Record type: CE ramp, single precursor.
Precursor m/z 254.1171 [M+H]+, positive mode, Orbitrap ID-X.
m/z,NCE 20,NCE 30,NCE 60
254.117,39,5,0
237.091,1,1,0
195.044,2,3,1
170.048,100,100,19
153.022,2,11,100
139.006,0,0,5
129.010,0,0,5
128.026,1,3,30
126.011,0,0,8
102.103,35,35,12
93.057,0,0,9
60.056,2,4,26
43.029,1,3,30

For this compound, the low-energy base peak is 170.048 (C7H9ClN3+) and the high-energy base peak is 153.022 (C7H6ClN2+).
Question: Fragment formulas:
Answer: 170.048 C7H9ClN3+; 153.022 C7H6ClN2+; 128.026 C6H7ClN+; 60.056 CH6N3+; 43.029 CH3N2+
Question: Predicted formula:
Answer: C11H16ClN5
Question: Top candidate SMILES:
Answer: CC(C)N=C(N)N=C(N)Nc1ccc(Cl)cc1
Question: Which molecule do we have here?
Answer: chlorguanide
